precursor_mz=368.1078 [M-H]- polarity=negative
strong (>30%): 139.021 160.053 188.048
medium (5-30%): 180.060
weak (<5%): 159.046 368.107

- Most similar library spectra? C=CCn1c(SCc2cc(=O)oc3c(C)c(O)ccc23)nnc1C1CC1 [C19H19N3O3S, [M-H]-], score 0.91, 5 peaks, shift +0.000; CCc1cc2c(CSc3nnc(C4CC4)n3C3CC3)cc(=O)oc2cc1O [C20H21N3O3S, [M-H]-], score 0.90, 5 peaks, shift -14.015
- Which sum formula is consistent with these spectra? C19H19N3O3S
- Peak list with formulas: 180.060 C8H10N3S-, 159.046 C10H7O2-
- Which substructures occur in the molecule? phenol, thioether, benzene ring
- Suggested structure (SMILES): Cc1c(O)ccc2c(CSc3nnc(C4CC4)n3C3CC3)cc(=O)oc12
- MS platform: Bruker timsTOF Pro 2
- Collision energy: 40 eV
- Collision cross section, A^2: 181.0
